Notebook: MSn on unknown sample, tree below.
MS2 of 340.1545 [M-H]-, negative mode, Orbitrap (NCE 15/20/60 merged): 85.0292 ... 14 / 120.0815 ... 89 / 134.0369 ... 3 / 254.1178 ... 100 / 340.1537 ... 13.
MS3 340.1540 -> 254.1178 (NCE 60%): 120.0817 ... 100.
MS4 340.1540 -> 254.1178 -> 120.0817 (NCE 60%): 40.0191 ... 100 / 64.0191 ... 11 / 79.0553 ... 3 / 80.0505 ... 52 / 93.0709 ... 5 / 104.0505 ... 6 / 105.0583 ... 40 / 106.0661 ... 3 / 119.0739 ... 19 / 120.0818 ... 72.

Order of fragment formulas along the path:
C20H22NO4- -(C4H6O2)-> C16H16NO2- -(C8H6O2)-> C8H10N-
Q: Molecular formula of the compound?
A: C20H23NO4
Q: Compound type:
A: Phenoxyacetic acid derivatives
Q: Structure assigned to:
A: Efaproxiral
Q: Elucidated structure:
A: Cc1cc(C)cc(NC(=O)Cc2ccc(OC(C)(C)C(=O)O)cc2)c1
